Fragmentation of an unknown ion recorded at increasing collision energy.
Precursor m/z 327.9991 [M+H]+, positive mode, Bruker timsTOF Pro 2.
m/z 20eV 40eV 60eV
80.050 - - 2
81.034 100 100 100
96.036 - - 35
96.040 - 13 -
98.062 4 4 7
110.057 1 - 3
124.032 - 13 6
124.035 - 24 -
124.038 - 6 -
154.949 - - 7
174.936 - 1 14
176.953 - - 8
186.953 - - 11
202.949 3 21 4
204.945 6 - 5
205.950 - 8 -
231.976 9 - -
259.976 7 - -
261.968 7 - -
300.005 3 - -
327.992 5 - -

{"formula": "C13H11BrFNO3", "name": "2-(4-bromo-2-fluorophenoxy)-N-[(furan-2-yl)methyl]acetamide", "smiles": "O=C(COc1ccc(Br)cc1F)NCc1ccco1"}
